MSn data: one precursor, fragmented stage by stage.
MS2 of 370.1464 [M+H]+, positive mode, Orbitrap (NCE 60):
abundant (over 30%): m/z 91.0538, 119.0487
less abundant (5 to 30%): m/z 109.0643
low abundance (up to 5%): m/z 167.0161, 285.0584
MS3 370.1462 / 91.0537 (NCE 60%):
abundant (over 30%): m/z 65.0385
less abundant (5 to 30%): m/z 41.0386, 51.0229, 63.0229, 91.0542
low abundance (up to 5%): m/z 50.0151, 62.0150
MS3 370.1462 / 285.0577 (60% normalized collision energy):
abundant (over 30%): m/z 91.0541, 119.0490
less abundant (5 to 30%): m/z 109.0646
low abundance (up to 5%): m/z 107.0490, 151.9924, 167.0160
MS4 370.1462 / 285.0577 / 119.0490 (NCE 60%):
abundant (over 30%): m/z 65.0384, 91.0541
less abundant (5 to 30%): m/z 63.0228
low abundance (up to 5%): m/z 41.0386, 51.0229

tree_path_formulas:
C21H24NO3S+, minus C14H17NO3S gives C7H7+
C21H24NO3S+, minus C5H11N gives C16H13O3S+, minus C8H6O2S gives C8H7O+
Q: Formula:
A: C21H23NO3S
Q: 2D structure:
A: COc1ccc(C(=S)N2CCCCC2)cc1OC(=O)c1cccc(C)c1
